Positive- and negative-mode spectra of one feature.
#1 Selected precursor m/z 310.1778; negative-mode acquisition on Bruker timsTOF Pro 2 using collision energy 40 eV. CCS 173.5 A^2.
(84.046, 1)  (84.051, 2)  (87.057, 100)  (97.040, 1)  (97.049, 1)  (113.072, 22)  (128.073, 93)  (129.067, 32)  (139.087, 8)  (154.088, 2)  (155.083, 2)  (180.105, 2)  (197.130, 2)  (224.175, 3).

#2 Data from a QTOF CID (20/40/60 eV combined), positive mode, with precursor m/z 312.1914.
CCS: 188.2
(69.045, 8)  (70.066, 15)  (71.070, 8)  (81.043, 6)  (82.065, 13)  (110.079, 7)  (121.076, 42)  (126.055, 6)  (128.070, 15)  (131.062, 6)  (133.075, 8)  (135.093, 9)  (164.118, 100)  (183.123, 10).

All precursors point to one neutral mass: 311.1851 from 310.1778 as [M-H]-, 311.1841 from 312.1914 as [M+H]+.
Write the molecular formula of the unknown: C15H25N3O4
Major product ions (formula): from the [M-H]- precursor, 139.087 C7H11N2O-; 129.067 C5H9N2O2-; 128.073 C6H10NO2-; 113.072 C5H9N2O-; 87.057 C3H7N2O-
Putative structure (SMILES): CC(=O)NC(C)C(=O)NC1CC(N(CC(=O)O)CC2CC2)C1
